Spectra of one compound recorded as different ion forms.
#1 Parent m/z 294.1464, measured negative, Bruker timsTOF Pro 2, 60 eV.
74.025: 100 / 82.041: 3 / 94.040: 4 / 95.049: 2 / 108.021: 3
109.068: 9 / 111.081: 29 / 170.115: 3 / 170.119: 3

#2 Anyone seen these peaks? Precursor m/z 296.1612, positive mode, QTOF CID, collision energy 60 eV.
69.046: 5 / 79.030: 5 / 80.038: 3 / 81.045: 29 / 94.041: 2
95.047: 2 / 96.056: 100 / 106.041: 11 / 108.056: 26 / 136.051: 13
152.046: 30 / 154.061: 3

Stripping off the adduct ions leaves 295.1537 from 294.1464 as [M-H]-, 295.1539 from 296.1612 as [M+H]+.
Formula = C14H21N3O4
Fragments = from the [M-H]- precursor, 170.119 C9H16NO2-; 111.081 C7H11O-; 109.068 C7H9O-; 94.040 C4H4N3-; 74.025 C2H4NO2-
Smiles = CC1CCCC(OCC(=O)Nc2ccn(CC(=O)O)n2)C1
